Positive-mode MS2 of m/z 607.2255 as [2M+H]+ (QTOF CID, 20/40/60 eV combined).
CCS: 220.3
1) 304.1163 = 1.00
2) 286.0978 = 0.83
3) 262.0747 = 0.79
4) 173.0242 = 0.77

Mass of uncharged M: 303.1082. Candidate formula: C14H16F3NO3. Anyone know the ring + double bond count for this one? 6.
